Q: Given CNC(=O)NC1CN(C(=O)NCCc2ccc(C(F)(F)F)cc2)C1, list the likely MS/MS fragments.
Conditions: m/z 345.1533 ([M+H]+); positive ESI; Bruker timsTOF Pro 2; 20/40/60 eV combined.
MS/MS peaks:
{99.056:8 | 113.071:37 | 130.098:100 | 133.045:14 | 153.052:9 | 156.077:63 | 173.058:11 | 271.106:3 | 288.133:5 | 314.111:2 | 345.154:83}
